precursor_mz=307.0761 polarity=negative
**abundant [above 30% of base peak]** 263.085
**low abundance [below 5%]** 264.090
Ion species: [M-H]-. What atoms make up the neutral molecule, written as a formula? C14H16N2O4S. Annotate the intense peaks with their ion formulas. 263.085 C13H15N2O2S-. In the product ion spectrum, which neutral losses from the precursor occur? CO2 (carbon dioxide) to 263.085. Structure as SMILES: O=C1CN(C(=O)c2ccc(C(=O)O)s2)C2CCCCC2N1. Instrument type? Bruker timsTOF Pro 2. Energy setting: 20 eV. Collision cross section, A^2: 184.8.
